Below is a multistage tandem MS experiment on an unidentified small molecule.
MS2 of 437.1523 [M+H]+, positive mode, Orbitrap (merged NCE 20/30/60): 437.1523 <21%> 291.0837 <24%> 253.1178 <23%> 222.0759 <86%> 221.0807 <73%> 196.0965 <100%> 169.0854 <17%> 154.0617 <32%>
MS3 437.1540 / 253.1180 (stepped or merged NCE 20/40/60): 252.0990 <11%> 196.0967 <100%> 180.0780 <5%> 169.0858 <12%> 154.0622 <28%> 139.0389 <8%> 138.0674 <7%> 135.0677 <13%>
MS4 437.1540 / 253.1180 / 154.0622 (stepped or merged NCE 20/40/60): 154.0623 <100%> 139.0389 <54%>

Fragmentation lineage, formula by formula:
C18H24F3N2O7+, minus C6H7F3O3 gives C12H17N2O4+, minus C4H7N2O gives C8H10O3+
FORMULA	C18H23F3N2O7
SMILES	CCOC(=O)C1C(c2cc(OC)c(OC)c(OC)c2)NC(=O)N(C)C1(O)C(F)(F)F
NAME	ethyl 6-hydroxy-1-methyl-2-oxo-6-(trifluoromethyl)-4-(3,4,5-trimethoxyphenyl)hexahydro-5-pyrimidinecarboxylate
